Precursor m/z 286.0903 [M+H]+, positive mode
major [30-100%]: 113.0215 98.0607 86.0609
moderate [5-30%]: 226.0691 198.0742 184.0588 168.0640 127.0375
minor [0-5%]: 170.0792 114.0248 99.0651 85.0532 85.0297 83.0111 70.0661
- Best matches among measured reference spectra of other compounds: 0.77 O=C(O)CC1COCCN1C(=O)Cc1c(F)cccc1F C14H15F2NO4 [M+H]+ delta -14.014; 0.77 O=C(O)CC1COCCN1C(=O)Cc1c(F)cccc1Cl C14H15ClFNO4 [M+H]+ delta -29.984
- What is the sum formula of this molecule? C10H14F3NO5
- Fragmentation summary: 113.0215 C3H4F3O+, 98.0607 C5H8NO+, 86.0609 C4H8NO+
- What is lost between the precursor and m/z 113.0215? C7H11NO4
- Does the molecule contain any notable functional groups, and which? carboxylic acid, amide, morpholine, trifluoromethyl
- Proper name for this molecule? 2-{4-[2-(2,2,2-trifluoroethoxy)acetyl]morpholin-3-yl}acetic acid
- Elucidated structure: O=C(O)CC1COCCN1C(=O)COCC(F)(F)F
- Instrument: Bruker timsTOF Pro 2
- Collision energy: 40 eV
- CCS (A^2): 154.2
